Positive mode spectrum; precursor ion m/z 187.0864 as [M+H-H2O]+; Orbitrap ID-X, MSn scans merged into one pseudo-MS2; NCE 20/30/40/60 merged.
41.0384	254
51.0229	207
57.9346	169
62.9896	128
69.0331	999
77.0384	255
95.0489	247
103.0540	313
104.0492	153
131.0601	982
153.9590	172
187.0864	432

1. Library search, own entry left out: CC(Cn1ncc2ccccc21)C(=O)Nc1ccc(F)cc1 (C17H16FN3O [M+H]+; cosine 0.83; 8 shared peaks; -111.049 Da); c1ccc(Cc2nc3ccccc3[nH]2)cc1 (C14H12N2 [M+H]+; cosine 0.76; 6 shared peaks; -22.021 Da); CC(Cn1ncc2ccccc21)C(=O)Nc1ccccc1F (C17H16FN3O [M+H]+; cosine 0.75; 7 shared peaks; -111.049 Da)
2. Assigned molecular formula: C11H12N2O2
3. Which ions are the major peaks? 131.0601 C8H7N2+, 77.0384 C6H5+, 69.0331 C4H5O+, 51.0229 C4H3+, 41.0384 C3H5+
4. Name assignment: 3-(1H-indazol-1-yl)-2-methylpropanoic acid
5. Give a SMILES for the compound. OC(=O)C(C)Cn1ncc2ccccc21
